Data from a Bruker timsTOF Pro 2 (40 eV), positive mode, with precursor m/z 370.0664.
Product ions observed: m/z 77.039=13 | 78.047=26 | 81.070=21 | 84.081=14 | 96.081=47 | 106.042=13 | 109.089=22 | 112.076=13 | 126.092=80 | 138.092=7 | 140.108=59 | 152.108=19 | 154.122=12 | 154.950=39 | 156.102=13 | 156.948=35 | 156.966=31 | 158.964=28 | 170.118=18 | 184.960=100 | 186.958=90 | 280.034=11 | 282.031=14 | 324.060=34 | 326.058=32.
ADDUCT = [M+H]+
FORMULA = C16H20BrNO4
SMILES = O=C(O)CCC1CCCN(C(=O)COc2cccc(Br)c2)C1
